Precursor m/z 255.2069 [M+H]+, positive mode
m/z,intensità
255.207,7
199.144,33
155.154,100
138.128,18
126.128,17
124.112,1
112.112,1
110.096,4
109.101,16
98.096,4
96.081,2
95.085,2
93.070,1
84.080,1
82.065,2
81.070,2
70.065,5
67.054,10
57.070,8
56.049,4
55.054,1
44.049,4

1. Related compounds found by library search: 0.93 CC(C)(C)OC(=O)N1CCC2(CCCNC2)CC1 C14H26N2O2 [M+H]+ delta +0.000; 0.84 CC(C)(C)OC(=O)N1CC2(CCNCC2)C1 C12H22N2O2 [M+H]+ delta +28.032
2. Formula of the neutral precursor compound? C14H26N2O2
3. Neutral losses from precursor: C4H8 (butene) to 199.144; C5H8O2 (a Boc group, as isobutene + CO2) to 155.154
4. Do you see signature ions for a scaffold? 57.070 = butyl cation
5. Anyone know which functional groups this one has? secondary amine; carbamate; piperidine
6. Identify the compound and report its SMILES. CC(C)(C)OC(=O)N1CCCC2(CCNCC2)C1
7. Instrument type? Orbitrap ID-X
8. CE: NCE 20/30/60 merged
